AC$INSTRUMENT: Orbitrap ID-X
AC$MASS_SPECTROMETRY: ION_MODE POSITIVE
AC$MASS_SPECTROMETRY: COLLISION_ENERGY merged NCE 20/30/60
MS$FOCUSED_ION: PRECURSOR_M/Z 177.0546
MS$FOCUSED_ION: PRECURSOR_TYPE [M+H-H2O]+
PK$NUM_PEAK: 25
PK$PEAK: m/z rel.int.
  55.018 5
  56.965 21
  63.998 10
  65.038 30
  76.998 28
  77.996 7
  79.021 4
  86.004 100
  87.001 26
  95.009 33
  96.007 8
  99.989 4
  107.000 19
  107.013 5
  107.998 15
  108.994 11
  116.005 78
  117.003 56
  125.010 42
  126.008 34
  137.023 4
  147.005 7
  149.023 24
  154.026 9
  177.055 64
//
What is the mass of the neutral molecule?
194.0579
Formula:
C10H10O4
Which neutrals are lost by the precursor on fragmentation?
C2H4 (ethylene) to 149.023
Propose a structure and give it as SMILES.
O=C(O)c1cccc2c1OCCCO2
